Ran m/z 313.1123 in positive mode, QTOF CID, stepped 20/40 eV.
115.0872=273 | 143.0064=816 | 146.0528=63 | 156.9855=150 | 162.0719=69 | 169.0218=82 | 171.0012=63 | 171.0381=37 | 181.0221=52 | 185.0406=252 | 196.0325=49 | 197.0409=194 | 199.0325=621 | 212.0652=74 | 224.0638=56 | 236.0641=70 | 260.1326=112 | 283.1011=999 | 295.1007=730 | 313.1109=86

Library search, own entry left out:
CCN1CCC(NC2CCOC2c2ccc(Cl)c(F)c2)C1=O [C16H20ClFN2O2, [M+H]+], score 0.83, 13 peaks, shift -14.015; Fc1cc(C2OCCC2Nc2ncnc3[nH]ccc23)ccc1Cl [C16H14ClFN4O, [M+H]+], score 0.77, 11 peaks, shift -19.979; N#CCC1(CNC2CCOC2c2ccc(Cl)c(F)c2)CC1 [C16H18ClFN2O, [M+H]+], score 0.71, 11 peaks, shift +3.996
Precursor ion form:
[M+H]+
exact_mass_neutral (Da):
312.1041
Which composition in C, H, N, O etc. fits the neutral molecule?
C15H18ClFN2O2
Which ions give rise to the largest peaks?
295.1007 C15H17ClFN2O+; 283.1011 C14H17ClFN2O+; 143.0064 C7H5ClF+
Any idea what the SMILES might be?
c1cc(Cl)c(F)cc1C1OCCC1NC1CCN(C)C1=O
